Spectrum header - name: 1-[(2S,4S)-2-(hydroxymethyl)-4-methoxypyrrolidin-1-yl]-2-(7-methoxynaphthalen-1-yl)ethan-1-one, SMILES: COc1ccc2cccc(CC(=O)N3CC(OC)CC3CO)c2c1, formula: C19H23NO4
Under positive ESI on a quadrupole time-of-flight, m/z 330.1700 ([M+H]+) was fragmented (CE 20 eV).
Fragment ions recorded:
Strong at m/z 132.1025 [C6H14NO2+]; 330.1706 [C19H24NO4+].
Medium at m/z 114.0922 [C6H12NO+]; 171.0813 [C12H11O+]; 312.1603 [C19H22NO3+].
Weak at m/z 82.0656 [C5H8N+]; 100.0761 [C5H10NO+].
